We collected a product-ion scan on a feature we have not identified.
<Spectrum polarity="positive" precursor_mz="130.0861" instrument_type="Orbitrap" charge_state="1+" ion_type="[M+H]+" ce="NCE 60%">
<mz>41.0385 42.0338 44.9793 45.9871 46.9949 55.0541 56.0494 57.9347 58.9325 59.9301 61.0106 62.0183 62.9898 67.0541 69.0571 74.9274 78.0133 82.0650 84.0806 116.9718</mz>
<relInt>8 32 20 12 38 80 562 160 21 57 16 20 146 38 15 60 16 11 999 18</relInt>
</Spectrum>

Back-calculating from [M+H]+, 130.0861 - 1.0073 yields a neutral mass of 129.0788 Da.
At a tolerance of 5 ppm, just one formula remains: C6H11NO2, with -1.2 ppm error and an RDBE of 2.
Fragments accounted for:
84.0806 C5H10N+, loss of formic acid (or H2O + CO) (CH2O2); tetrahydropyridinium (piperidine type)
67.0541 C5H7+, loss of CH5NO2
56.0494 C3H6N+, loss of C3H6O2
55.0541 C4H7+, loss of glycine (C2H5NO2)
42.0338 C2H4N+, loss of C4H8O2
The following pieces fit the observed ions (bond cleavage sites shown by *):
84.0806 *C1CCCCN1
56.0494 *CCCN*
55.0541 *CCCC*
Chemotaxonomic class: Organic acids and derivatives > Carboxylic acids and derivatives > Amino acids, peptides, and analogues
Our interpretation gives L-pipecolate (C6H11NO2): O=C(O)C1CCCCN1
